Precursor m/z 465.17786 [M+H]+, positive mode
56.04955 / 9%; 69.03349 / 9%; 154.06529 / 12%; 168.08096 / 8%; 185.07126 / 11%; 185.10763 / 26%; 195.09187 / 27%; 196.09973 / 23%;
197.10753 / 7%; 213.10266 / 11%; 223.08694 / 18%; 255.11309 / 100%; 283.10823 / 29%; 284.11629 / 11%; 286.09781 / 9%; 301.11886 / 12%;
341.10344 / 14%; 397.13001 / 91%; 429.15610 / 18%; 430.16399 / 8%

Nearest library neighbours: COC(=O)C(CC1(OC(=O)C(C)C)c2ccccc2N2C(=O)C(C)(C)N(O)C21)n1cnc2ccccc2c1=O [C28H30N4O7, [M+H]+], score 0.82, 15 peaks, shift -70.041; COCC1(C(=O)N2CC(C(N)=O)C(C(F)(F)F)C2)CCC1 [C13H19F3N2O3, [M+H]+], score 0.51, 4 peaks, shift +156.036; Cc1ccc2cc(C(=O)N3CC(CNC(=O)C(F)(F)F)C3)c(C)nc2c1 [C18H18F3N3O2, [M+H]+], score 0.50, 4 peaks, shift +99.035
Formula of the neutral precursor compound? C24H24N4O6
Exercise: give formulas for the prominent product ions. 429.15610 C24H21N4O4+, 397.13001 C23H17N4O3+, 283.10823 C16H15N2O3+, 255.11309 C15H15N2O2+, 223.08694 C14H11N2O+, 196.09973 C13H12N2+, 195.09187 C13H11N2+, 185.10763 C12H13N2+
Precursor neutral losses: H4O2 (two waters) to 429.15610
What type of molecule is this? Carboxylic acids and derivatives / Amino acids, peptides, and analogues
Functional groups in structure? ester; lactam; alcohol; methoxy; benzene ring; pyrimidine
Best-matching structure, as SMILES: COC(=O)C(CC1(O)c2ccccc2N2C(=O)C(C)(C)N(O)C21)n1cnc2ccccc2c1=O
Compound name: Tryptoquivaline R
Instrument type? Orbitrap ID-X
Which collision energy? stepped or merged NCE 15/20/60
